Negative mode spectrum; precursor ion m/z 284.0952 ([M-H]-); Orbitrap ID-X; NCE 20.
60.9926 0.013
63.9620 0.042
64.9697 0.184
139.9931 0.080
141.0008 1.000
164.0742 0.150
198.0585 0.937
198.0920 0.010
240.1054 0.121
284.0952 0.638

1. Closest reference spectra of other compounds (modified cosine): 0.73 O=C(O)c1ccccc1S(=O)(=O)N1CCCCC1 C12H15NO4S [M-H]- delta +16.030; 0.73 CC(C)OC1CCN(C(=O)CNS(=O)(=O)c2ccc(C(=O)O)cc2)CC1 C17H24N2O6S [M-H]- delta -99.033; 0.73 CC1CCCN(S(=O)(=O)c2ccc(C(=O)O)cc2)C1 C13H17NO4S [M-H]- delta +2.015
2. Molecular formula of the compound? C13H19NO4S
3. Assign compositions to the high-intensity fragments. 240.1054 C12H18NO2S-, 198.0585 C9H12NO2S-, 164.0742 C6H14NO2S-, 141.0008 C6H5O2S-, 64.9697 HO2S-
4. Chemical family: Benzenoids > Benzene and substituted derivatives > Benzenesulfonamides
5. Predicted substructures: carboxylic acid; sulfonamide; benzene ring
6. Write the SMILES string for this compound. CCCN(CCC)S(=O)(=O)c1ccc(C(=O)O)cc1
7. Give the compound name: probenecid
